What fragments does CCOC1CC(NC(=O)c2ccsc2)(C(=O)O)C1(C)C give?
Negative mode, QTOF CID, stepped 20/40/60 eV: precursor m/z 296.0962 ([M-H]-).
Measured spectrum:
ProductMz	RA	ion
82.996	13	C4H3S-
109.012	5
136.994	17	C6H3NOS-
152.017	14	C7H6NOS-
196.007	20	C8H6NO3S-
206.065	12	C11H12NOS-
252.107	13	C13H18NO2S-
296.097	100	C14H18NO4S-
CCS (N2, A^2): 172.8
